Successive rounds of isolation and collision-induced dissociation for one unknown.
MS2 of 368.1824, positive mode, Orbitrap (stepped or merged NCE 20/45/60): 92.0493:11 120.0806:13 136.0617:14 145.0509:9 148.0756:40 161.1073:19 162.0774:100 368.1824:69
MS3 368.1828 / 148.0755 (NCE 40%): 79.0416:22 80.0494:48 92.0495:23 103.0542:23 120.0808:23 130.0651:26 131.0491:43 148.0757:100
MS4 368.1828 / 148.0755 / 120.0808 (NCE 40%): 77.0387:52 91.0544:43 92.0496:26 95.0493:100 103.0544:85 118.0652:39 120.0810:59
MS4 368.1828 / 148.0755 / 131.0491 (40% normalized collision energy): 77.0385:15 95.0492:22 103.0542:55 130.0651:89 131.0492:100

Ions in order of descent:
C18H22N7O2+, minus C9H12N6O gives C9H10NO+, minus CO gives C8H10N+
C18H22N7O2+, minus C9H12N6O gives C9H10NO+, minus H3N gives C9H7O+
ADDUCT: [M+H]+
FORMULA: C18H21N7O2
SMILES: CC(C(=O)N(C)C1CCOC1c1cccnc1)n1cnc2c(N)ncnc21
